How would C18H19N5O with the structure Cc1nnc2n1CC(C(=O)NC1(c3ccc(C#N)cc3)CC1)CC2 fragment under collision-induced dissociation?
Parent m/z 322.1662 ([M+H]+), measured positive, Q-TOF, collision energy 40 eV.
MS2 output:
136.087 100 C7H10N3+
164.083 76 C8H10N3O+
142.066 34 C10H8N+
159.092 25 C10H11N2+
116.051 21 C8H6N+
110.072 19 C5H8N3+
115.055 18 C9H7+
322.166 14 C18H20N5O+
171.092 14 C11H11N2+
124.087 10 C6H10N3+
95.060 8 C5H7N2+
152.083 7 C7H10N3O+
Ion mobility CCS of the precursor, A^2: 180.4
